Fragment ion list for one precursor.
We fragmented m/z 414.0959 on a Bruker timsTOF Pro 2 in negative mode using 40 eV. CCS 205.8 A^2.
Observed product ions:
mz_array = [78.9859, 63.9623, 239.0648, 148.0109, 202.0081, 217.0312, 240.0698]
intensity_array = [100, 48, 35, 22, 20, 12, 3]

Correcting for [M-H]-, the parent compound comes out at 414.0959 + 1.0073 = 415.1032 Da.
There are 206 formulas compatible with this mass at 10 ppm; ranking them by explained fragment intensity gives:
C16H24ClF2NO5S 0.0 ppm, 100%
C17H22FN3O4S2 -1.0 ppm, 100%
C15H16F3N7O2S -1.6 ppm, 100%
C20H21N3O3S2 +1.8 ppm, 100%
Result: C20H21N3O3S2 (+1.8 ppm, RDBE 12). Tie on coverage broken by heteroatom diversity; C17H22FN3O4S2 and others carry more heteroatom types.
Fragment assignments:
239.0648 C14H11N2S-, loss of C6H9NO3S
202.0081 C9H4N3OS-, loss of C11H16O2S
148.0109 C7H4N2S-, loss of C13H16NO3S
78.9859 CH3O2S-, loss of C19H17N3OS
63.9623 O2S-, loss of C20H20N3OS
Fragment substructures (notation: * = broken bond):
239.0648 *c1cn(Cc2ccccc2)nc1-c1cccs1
202.0081 *Cn1cc(C(=O)N*)c(-c2cccs2)n1
148.0109 *c1cn(*)nc1-c1cccs1
Spectrum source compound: CC1(NC(=O)c2cn(Cc3ccccc3)nc2-c2cccs2)CCS(=O)(=O)C1, C20H21N3O3S2.
